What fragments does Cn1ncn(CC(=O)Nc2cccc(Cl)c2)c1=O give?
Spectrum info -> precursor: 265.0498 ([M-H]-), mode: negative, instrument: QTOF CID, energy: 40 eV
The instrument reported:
strong (>30%): 126.011 [C6H5ClN-]
medium (5-30%): 98.036 [C3H4N3O-] 208.029
weak (<5%): 151.007
CCS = 159.8
